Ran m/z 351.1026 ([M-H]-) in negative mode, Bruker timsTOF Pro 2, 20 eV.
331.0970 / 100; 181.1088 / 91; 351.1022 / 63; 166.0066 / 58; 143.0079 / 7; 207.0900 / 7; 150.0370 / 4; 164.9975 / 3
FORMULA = C16H18ClFN4O2
FRAGMENTS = 331.0970 C16H16ClN4O2-; 181.1088 C8H13N4O-; 166.0066 C8H5ClNO-
NEUTRAL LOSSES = FH (hydrogen fluoride) to 331.0970
RDBE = 9
SMILES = Cc1nnc(C2OCCC2CNC(=O)Cc2c(F)cccc2Cl)[nH]1
